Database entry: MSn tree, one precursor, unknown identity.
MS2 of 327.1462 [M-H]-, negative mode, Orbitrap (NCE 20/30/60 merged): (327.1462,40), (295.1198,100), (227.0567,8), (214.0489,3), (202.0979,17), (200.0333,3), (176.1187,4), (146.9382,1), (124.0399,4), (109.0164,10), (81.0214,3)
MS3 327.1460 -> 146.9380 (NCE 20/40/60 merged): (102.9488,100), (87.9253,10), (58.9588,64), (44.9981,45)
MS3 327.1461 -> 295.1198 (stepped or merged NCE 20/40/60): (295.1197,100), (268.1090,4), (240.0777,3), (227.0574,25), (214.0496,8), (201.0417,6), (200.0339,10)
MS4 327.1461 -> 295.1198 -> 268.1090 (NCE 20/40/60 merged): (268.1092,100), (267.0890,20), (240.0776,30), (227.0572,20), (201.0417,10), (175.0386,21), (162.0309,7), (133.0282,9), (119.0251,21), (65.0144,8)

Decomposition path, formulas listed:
C17H19N4O3- -(CH4O)-> C16H15N4O2- -(CHN)-> C15H14N3O2-
MolecularFormula: C17H20N4O3
Give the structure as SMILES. COc1cc[nH]c(=O)c1C(=O)Nc1cc(C2CC3CCC2C3)[nH]n1
